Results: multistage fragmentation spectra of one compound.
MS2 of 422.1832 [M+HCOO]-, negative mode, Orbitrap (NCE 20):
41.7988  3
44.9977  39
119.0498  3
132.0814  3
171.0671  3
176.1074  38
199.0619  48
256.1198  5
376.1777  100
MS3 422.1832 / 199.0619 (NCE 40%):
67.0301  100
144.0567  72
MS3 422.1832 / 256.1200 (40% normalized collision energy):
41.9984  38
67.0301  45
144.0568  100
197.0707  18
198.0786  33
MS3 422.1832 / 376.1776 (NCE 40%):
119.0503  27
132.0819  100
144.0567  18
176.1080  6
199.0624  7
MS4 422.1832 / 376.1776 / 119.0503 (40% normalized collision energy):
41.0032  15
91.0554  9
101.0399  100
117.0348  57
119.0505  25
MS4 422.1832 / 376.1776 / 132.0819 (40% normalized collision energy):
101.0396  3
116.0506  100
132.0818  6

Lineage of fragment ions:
C22H24N5O4-, minus C12H17NO3 gives C10H7N4O-
C22H24N5O4-, minus C9H10O3 gives C13H14N5O-
C22H24N5O4-, minus CH2O2 gives C21H22N5O2-, minus C13H15N5O gives C8H7O-
C22H24N5O4-, minus CH2O2 gives C21H22N5O2-, minus C12H12N4O2 gives C9H10N-
- Which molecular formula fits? C21H23N5O2
- Structural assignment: CC1CN(C(=O)NCc2ccc(-n3ccnc3)nc2)CC(c2ccccc2)O1
